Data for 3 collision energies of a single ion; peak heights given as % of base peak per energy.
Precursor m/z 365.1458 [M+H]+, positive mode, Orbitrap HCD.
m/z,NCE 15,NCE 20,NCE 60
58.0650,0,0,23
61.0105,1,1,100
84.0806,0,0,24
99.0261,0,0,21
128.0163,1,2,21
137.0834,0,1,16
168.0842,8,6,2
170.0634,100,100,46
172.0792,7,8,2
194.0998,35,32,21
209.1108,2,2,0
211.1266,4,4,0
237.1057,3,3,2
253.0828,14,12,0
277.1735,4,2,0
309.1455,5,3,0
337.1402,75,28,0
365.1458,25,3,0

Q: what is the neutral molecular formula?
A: C17H24N4OS2
Q: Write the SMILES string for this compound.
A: CCCc1nnsc1C(=O)NCCN1CCC(c2cccs2)CC1
